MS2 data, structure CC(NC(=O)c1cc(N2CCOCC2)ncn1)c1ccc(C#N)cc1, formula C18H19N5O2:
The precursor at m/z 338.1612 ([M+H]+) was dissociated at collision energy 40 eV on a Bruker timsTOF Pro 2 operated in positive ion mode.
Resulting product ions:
[77.039 2]
[103.055 25]
[130.066 78]
[137.072 100]
[191.094 4]
[209.104 24]
